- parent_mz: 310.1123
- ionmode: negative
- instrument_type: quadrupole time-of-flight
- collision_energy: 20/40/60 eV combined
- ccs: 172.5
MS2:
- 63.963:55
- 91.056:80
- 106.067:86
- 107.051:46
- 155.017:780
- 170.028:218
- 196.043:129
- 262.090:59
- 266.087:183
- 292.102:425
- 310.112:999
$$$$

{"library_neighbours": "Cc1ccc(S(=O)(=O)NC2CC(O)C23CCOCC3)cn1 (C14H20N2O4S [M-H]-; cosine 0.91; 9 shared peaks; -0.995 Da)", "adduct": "[M-H]-", "neutral_mass": "311.1191", "formula": "C15H21NO4S", "neutral_losses": "H2O (water) to 292.102", "rdbe": "6", "smiles": "OC1CC(NS(=O)(=O)c2cccc(C)c2)C12CCOCC2"}
